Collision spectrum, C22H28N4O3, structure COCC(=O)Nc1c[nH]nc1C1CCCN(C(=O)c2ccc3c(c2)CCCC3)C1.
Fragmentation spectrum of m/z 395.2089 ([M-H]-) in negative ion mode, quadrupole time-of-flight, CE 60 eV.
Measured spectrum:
105.048 [19] "C6H5N2-"
106.029 [12]
106.042 [8] "C5H4N3-"
108.021 [91] "C4H2N3O-"
108.057 [8] "C5H6N3-"
120.047 [24] "C7H6NO-"
130.052 [8]
132.058 [36] "C7H6N3-"
134.035 [12]
136.087 [60]
148.084 [10]
148.087 [9]
162.065 [23]
174.090 [10]
208.109 [100]
208.114 [16]
220.112 [23]
235.119 [8]
237.137 [12] "C11H17N4O2-"
CCS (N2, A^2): 197.1
